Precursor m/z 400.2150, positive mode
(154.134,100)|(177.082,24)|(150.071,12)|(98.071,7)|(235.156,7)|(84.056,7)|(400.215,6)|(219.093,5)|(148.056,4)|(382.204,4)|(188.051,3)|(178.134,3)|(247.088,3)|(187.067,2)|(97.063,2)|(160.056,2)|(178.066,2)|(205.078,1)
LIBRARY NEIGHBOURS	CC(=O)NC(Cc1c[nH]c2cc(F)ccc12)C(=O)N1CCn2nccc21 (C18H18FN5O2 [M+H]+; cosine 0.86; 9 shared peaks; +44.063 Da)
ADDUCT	[M+H]+
FORMULA	C21H26FN5O2
FRAGMENTS	177.082 C10H10FN2+; 154.134 C8H16N3+; 150.071 C9H9FN+
RDBE	11
GROUPS	amide; benzene ring; indole; pyrazole; aryl fluoride
SMILES	CC(=O)NC(Cc1c[nH]c2cc(F)ccc12)C(=O)Nc1cc(CC(C)(C)C)[nH]n1
INSTRUMENT	Orbitrap ID-X
COLLISION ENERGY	NCE 15/20/60 merged
